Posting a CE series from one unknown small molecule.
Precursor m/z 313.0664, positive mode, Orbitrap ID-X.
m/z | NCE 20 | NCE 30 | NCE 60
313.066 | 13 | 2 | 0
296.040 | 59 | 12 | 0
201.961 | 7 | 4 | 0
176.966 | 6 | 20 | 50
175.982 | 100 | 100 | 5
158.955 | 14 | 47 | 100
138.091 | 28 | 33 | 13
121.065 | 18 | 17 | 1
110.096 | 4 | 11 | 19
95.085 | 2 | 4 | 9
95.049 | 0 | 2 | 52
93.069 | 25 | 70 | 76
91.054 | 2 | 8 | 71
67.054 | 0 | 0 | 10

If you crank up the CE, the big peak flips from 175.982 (C4H7BrN3+) to 158.955 (C4H4BrN2+).
{"adduct": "[M+H]+", "fragments": "296.040 C12H15BrN3O+; 175.982 C4H7BrN3+; 158.955 C4H4BrN2+; 138.091 C8H12NO+; 121.065 C8H9O+; 110.096 C7H12N+; 95.049 C6H7O+; 93.069 C7H9+", "formula": "C12H17BrN4O", "smiles": "NC1CC2CC(C(=O)NCc3[nH]ncc3Br)CC12"}
